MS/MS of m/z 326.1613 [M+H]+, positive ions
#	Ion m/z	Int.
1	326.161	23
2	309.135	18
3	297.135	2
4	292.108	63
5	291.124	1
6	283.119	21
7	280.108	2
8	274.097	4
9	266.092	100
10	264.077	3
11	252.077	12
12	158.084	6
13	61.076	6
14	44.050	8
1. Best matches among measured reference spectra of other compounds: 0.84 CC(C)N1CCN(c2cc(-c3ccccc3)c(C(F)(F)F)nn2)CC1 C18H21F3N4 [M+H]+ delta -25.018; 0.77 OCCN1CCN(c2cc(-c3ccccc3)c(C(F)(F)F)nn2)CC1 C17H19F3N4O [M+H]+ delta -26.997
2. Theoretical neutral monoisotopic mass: 325.1539
3. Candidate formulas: C17H19N5O2 (+0.5 ppm), C14H28FNO2S2 (-1.6 ppm), C12H22F3N5S (-2.4 ppm), C14H20FN5O3 (-3.1 ppm), C12H19F4N5O (+4.5 ppm); 15 CHNOPSFCl formulas within 5 ppm
4. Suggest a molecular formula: C17H19N5O2
5. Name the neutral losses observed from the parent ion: H3N (ammonia) to 309.135
6. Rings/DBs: 11
7. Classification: Organoheterocyclic compounds > Isoquinolines and derivatives > Isoquinoline quinones
8. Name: Pixantrone
9. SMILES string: NCCNc1ccc(NCCN)c2c1C(=O)c1ccncc1C2=O
10. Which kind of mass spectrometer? Orbitrap ID-X
11. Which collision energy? NCE 20%
